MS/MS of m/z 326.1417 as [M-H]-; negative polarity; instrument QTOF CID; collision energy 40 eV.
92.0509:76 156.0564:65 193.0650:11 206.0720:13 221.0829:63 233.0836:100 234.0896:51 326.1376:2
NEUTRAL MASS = 327.1484
FORMULA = C20H17N5
FRAGMENTS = 234.0896 C14H10N4-, 233.0836 C14H9N4-, 221.0829 C13H9N4-, 206.0720 C13H8N3-, 193.0650 C12H7N3-, 92.0509 C6H6N-
SMILES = c1c(C)c(C#N)c2nc3ccccc3n2c1NCCc1ccccn1
